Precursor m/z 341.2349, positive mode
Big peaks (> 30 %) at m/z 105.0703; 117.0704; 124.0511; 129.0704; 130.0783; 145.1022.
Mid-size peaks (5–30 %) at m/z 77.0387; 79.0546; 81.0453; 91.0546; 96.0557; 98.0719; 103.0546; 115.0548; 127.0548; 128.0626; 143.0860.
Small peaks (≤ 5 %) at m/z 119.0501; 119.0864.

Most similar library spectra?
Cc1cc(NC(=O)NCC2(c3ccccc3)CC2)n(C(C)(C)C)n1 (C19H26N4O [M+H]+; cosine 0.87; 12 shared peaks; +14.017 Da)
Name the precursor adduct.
[M+H]+
Formulas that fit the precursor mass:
C18H33N2O2P (-1.0 ppm), C20H28N4O (+3.9 ppm), C16H34ClFN2O2 (-4.9 ppm), C20H36S2 (+5.2 ppm), C13H25FN10 (+8.4 ppm); 19 CHNOPSFCl formulas within 10 ppm
Formula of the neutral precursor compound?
C20H28N4O
Key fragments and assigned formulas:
145.1022 C11H13+, 130.0783 C10H10+, 124.0511 C5H6N3O+, 117.0704 C9H9+, 105.0703 C8H9+
Top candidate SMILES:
Cc1ccc(C2CCCN2C(=O)Nc2cc(C)nn2C(C)(C)C)cc1
Instrument:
Bruker timsTOF Pro 2
Collision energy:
60 eV
Collision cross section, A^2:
184.0
